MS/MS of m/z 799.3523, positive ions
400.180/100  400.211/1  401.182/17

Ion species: [2M+H]+. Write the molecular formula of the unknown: C20H25N5O2S. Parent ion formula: C40H51N10O4S2+. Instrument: Bruker timsTOF Pro 2. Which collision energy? 20 eV. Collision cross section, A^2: 275.5.
